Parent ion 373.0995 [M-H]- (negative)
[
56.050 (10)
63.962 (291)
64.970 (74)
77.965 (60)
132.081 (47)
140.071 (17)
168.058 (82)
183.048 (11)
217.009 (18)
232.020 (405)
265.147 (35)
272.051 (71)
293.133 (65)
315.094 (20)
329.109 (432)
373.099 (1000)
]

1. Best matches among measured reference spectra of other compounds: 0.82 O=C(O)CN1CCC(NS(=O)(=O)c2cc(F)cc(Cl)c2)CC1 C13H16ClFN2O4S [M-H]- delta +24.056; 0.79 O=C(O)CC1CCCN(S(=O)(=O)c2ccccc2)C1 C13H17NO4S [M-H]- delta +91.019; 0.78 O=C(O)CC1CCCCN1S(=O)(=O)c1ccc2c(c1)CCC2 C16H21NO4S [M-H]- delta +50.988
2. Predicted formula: C16H23ClN2O4S
3. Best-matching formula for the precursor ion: C16H22ClN2O4S-
4. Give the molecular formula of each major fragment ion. 329.109 C15H22ClN2O2S-; 232.020 C9H11ClNO2S-; 63.962 O2S-
5. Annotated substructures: carboxylic acid; tertiary amine; sulfonamide; benzene ring; piperidine; aryl chloride
6. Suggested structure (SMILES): CC(C)c1ccc(Cl)c(S(=O)(=O)NC2CCN(CC(=O)O)CC2)c1
7. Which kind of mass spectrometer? Orbitrap ID-X
8. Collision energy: merged NCE 20/30/60
